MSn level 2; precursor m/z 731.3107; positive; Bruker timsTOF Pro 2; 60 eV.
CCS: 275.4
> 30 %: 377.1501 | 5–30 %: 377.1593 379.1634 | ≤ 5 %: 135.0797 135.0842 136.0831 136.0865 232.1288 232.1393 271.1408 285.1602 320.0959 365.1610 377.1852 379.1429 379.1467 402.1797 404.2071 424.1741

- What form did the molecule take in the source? [2M+Na]+
- Neutral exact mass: 354.1613
- Proposed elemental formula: C17H26N2O4S
- Elemental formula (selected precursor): C34H52N4NaO8S2+
- Please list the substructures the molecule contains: amide, sulfone, methoxy, tertiary amine, benzene ring
- SMILES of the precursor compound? COc1ccc(CN(C)C(=O)CC2CS(=O)(=O)CCN2C)cc1C
